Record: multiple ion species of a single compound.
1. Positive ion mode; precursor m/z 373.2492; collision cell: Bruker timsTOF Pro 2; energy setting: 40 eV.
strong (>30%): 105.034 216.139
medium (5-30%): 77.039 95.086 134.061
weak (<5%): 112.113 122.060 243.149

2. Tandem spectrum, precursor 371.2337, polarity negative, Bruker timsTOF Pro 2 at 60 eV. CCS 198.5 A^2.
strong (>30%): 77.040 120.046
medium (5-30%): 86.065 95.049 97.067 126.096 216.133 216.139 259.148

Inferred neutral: 372.2419 from 373.2492 as [M+H]+, 372.2410 from 371.2337 as [M-H]-
1. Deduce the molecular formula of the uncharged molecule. C22H32N2O3
2. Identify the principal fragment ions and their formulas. from the [M-H]- precursor, 216.139 C14H18NO-, 120.046 C7H6NO-, 97.067 C6H9O-, 95.049 C6H7O-, 77.040 C6H5-
3. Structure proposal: CCC1(C(=O)NCC2CCCCC2O)CCN(C(=O)c2ccccc2)CC1
